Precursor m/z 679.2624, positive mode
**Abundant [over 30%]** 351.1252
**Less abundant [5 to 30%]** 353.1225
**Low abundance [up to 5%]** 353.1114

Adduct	[2M+Na]+
Formula	C17H20N4OS
Instrument	Bruker timsTOF Pro 2
Collision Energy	20 eV
Ccs	255.4
